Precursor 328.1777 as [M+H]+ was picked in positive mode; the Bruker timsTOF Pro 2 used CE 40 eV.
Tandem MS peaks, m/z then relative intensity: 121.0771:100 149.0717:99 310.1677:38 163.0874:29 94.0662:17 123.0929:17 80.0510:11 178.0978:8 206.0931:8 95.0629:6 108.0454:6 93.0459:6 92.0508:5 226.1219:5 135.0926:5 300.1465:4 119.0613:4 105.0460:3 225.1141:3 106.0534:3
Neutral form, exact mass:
327.1695
What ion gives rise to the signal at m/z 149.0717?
C8H9N2O+
Precursor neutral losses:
H2O (water) to 310.1677
Deduce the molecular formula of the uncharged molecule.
C17H21N5O2
Which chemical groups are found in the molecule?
amide, aniline nitrogen, pyridine, morpholine, pyrazole
Which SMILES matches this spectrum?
Cn1cc(C(=O)Nc2ccc(N3CCOCC3)cn2)c(C2CC2)n1
